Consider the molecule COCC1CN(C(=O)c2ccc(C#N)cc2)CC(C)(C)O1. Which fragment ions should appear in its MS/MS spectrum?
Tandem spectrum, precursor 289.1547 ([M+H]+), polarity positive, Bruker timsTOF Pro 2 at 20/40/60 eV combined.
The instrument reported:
84.0821/0.10(C5H10N+) 102.0348/0.76(C7H4N+) 130.0294/1.00(C8H4NO+) 130.0413/0.16(C9H6O+) 218.0816/0.07(C12H12NO3+) 257.1288/0.49(C15H17N2O2+) 271.1447/0.37(C16H19N2O2+) 289.1549/0.73(C16H21N2O3+)
Collision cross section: 169.8
